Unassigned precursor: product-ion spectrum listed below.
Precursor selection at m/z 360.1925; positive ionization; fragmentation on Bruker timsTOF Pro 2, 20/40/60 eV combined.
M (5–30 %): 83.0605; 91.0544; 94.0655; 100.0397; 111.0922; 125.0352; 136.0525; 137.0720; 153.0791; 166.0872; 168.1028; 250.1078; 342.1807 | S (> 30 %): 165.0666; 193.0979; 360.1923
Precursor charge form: [M+H]+
Neutral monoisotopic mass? 359.1845
Report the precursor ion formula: C19H26N3O4+
Peak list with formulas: 342.1807 C19H24N3O3+, 193.0979 C10H13N2O2+, 168.1028 C9H14NO2+, 165.0666 C8H9N2O2+, 137.0720 C7H9N2O+, 125.0352 C5H5N2O2+, 111.0922 C6H11N2+, 83.0605 C4H7N2+
Identify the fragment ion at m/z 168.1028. C9H14NO2+
Annotated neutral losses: H2O (water) to 342.1807
Formula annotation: C19H25N3O4
What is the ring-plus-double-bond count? 9
Detected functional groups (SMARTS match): amide, methoxy, benzene ring
Structural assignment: COc1cc(NC(=O)CCc2nc(C3CCCC3)no2)cc(OC)c1C
